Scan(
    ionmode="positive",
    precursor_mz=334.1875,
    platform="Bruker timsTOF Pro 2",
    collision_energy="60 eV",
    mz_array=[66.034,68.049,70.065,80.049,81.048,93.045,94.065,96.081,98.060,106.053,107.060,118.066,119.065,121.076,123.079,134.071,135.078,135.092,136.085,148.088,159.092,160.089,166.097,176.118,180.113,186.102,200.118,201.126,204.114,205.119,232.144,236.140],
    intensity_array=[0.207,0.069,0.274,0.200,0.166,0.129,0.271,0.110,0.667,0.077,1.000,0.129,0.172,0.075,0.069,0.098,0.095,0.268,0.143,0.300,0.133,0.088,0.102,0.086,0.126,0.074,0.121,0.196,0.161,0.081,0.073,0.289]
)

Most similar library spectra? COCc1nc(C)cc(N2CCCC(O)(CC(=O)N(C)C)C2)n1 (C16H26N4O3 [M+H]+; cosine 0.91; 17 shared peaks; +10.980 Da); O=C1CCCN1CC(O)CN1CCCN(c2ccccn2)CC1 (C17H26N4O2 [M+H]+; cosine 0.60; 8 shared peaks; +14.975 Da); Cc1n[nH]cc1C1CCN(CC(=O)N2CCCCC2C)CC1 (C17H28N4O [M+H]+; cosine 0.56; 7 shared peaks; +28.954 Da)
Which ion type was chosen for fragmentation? [M+H]+
Neutral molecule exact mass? 333.1801
Candidate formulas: C16H23N5O3 (+0.4 ppm), C8H25ClFN9O2 (-0.5 ppm), C11H24ClN9O (+3.0 ppm), C11H23F4N5O2 (+4.3 ppm); 22 CHNOPSFCl formulas within 10 ppm
What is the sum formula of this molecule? C16H23N5O3
Label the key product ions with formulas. 236.140 C12H18N3O2+, 148.088 C8H10N3+, 107.060 C6H7N2+, 98.060 C5H8NO+, 70.065 C4H8N+
Proposed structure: COCc1nc(C)cc(N2CCCC(O)(Cc3nc(C)no3)C2)n1
